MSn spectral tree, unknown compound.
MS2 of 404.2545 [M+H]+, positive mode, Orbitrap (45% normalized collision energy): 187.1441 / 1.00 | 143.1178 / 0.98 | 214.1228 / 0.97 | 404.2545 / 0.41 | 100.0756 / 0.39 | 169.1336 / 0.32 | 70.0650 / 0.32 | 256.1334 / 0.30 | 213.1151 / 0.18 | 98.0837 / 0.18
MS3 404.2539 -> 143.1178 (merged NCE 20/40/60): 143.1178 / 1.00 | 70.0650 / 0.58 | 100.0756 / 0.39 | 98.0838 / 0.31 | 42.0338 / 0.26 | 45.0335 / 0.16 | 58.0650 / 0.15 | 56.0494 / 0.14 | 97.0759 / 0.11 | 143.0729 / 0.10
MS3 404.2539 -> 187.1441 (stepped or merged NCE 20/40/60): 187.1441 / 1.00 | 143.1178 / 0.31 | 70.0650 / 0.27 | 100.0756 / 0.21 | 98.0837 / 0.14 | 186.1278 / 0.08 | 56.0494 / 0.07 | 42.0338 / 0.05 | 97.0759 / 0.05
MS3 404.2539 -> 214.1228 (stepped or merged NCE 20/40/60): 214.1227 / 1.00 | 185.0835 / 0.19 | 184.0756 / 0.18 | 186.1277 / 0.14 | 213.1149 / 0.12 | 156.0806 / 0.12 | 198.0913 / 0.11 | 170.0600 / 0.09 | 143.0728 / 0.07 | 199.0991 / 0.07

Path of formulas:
C22H34N3O4+ -(C15H19NO3)-> C7H15N2O+
C22H34N3O4+ -(C13H15NO2)-> C9H19N2O2+
C22H34N3O4+ -(C8H18N2O3)-> C14H16NO+
1. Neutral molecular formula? C22H33N3O4
2. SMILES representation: CCn1c(C)c(C(C)=O)c2cc(OCC(O)CN3CCN(CCO)CC3)ccc21
